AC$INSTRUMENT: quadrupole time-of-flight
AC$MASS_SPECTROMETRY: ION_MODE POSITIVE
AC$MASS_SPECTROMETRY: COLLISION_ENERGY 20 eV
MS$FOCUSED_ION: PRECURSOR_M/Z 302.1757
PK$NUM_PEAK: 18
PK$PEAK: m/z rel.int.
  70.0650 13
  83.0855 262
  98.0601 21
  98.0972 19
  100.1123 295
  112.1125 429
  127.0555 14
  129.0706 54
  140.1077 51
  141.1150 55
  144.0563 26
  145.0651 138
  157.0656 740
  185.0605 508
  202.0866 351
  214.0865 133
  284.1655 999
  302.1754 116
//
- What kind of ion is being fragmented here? [M+H]+
- Monoisotopic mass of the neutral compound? 301.1678
- What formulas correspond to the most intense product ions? 284.1655 C18H22NO2+, 202.0866 C12H12NO2+, 185.0605 C12H9O2+, 157.0656 C11H9O+, 145.0651 C10H9O+, 112.1125 C7H14N+, 100.1123 C6H14N+, 83.0855 C6H11+
- Neutral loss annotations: H2O (water) to 284.1655
- What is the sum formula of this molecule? C18H23NO3
- Sum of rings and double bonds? 8
- Structure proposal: CC(C)CC(O)CNC(=O)COc1ccc2ccccc2c1
- What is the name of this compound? N-(2-hydroxy-4-methylpentyl)-2-(naphthalen-2-yloxy)acetamide
